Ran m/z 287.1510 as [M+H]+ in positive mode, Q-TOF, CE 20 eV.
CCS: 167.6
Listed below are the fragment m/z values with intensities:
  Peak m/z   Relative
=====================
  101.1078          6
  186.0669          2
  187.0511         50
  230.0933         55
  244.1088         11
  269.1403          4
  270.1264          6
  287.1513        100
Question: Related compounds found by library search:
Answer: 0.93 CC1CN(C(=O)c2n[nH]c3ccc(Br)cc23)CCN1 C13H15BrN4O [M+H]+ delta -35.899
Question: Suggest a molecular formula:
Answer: C15H18N4O2
Question: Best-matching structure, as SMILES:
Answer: CC1CN(C(=O)c2cc(-c3ccccc3O)[nH]n2)CCN1
